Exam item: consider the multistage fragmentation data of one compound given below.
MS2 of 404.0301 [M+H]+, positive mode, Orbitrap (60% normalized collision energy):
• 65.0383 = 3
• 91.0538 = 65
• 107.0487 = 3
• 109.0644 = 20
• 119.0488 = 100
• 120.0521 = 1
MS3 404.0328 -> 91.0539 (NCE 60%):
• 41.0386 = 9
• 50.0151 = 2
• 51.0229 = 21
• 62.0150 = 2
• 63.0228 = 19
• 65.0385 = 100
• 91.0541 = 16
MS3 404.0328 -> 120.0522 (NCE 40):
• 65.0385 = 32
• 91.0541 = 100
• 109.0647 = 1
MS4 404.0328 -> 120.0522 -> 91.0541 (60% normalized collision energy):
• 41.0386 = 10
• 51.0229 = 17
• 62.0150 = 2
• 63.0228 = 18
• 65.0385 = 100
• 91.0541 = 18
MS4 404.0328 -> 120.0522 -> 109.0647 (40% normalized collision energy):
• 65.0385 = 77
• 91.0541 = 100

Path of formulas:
C19H19BrNO2S+ -(C12H12BrNO2S)-> C7H7+
Question: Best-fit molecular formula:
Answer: C19H18BrNO2S
Question: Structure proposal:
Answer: Cc1ccccc1C(=O)Oc1ccc(Br)cc1C(=S)N1CCCC1
Question: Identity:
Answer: 4-bromo-2-(1-pyrrolidinylcarbonothioyl)phenyl 2-methylbenzoate
